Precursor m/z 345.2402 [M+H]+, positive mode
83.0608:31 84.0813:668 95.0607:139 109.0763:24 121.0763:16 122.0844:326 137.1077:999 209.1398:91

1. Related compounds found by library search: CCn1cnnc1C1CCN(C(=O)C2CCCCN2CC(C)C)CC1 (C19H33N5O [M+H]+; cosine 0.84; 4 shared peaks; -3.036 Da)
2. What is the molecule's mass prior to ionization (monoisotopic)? 344.2325
3. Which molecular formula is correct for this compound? C18H28N6O
4. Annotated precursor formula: C18H29N6O+
5. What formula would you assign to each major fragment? 209.1398 C10H17N4O+; 137.1077 C8H13N2+; 122.0844 C7H10N2+; 95.0607 C5H7N2+; 84.0813 C5H10N+; 83.0608 C4H7N2+
6. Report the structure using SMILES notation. CNC(=O)c1ccn(C2CCCN(Cc3c[nH]nc3C(C)(C)C)C2)n1
7. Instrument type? Bruker timsTOF Pro 2
8. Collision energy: 40 eV
9. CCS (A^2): 185.9
